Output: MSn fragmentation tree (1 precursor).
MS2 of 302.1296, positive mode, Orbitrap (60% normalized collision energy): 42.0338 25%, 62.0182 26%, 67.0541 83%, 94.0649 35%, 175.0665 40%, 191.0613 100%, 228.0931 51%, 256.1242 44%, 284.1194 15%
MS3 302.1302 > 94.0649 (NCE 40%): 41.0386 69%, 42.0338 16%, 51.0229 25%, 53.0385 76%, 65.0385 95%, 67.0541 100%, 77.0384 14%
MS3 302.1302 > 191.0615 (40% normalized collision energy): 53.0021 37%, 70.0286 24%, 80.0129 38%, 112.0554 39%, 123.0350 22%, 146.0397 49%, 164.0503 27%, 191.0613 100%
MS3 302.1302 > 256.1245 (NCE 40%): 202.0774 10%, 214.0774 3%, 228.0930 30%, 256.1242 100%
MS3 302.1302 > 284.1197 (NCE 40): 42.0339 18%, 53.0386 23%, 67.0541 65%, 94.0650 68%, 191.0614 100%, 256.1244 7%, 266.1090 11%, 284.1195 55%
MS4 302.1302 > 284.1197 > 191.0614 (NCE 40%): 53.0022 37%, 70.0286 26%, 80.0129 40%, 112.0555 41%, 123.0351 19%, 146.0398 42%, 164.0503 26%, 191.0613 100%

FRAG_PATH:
C16H17FN3O2+ -(C10H9FN2O2)-> C6H8N+
C16H17FN3O2+ -(CH2O2)-> C15H15FN3+
C16H17FN3O2+ -(H2O)-> C16H15FN3O+
{"adduct": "[M+H]+", "formula": "C16H16FN3O2", "smiles": "O=C(O)C1CCCN(c2ccc(-c3ccc(F)cc3)nn2)C1"}
